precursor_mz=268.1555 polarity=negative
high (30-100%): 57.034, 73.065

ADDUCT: [M-H]-
NEUTRAL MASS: 269.1627
FORMULA: C14H23NO4
FRAGMENTS: 73.065 C4H9O-; 57.034 C3H5O-
SMILES: C=CCC1(C(=O)O)CCN(C(=O)OC(C)(C)C)CC1
INSTRUMENT: Orbitrap ID-X
COLLISION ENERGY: NCE 60
